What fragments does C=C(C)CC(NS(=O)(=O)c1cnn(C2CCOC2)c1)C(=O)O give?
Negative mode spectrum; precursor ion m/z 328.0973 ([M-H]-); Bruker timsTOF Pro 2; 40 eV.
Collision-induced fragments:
137.0720   100 "C7H9N2O-"; 201.0334   56 "C7H9N2O3S-"; 242.0601   21 "C9H12N3O3S-"; 215.0497   2 "C8H11N2O3S-"
